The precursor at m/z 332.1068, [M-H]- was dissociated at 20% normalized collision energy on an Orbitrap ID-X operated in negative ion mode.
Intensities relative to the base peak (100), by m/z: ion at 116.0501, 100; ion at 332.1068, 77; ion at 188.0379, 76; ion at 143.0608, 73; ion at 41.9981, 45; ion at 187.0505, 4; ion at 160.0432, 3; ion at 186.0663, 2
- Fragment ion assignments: 188.0379 C7H10NO3S-, 160.0432 C6H10NO2S-, 143.0608 C9H7N2-, 41.9981 CNO-
- Which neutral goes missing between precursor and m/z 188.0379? C9H8N2
- MolecularFormula: C16H19N3O3S
- Rings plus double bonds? 9
- SMILES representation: O=C(NCC1CCCS(=O)(=O)C1)c1ccnn1-c1ccccc1
